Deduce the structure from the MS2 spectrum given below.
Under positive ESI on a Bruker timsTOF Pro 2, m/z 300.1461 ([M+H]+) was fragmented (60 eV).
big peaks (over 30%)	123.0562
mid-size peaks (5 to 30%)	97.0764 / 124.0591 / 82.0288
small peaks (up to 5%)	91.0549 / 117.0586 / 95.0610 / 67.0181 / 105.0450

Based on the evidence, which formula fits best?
C15H17N5O2
Propose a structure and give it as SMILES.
Cc1c(C(=O)Nc2cccc(N3CCNC3=O)c2)cnn1C
